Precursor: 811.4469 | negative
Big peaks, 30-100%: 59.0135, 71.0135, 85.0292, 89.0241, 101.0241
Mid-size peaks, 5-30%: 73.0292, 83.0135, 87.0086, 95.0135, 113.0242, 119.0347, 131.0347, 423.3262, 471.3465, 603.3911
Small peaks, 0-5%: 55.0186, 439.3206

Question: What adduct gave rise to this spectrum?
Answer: [M+HCOO]-
Question: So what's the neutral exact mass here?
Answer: 766.4503
Question: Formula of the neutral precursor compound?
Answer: C41H66O13
Question: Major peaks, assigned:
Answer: 471.3465 C30H47O4-, 113.0242 C5H5O3-, 101.0241 C4H5O3-, 89.0241 C3H5O3-, 85.0292 C4H5O2-, 73.0292 C3H5O2-, 71.0135 C3H3O2-, 59.0135 C2H3O2-
Question: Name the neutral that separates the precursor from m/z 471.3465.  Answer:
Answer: C12H20O11
Question: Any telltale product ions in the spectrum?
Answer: 113.0242 = hexuronic-acid or hexose ring fragment; 59.0135 = acetate or sugar cross-ring ion
Question: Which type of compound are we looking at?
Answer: Lipids and lipid-like molecules > Prenol lipids > Triterpenoids
Question: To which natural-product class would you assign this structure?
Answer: Terpenoids; Triterpenoids; Oleanane triterpenoids
Question: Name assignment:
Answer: Cauloside C
Question: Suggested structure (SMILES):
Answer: CC1(C)CCC2(C(=O)O)CCC3(C)C(=CCC4C5(C)CCC(OC6OCC(O)C(O)C6OC6OC(CO)C(O)C(O)C6O)C(C)(CO)C5CCC43C)C2C1
Question: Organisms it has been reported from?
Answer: Hedera taurica, Caulophyllum thalictroides, among others
Question: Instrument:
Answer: Orbitrap ID-X
Question: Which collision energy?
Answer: NCE 60
